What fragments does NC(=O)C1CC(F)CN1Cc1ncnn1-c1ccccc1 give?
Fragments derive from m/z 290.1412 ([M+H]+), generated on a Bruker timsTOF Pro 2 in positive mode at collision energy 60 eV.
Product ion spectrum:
S [30-100%]: 88.056 [C4H7FN+]. M [5-30%]: 68.050 [C4H6N+]	77.039 [C6H5+]	104.050	131.061	158.071 [C9H8N3+]. W [0-5%]: 80.050 [C5H6N+]	117.058	157.063.
CCS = 164.1
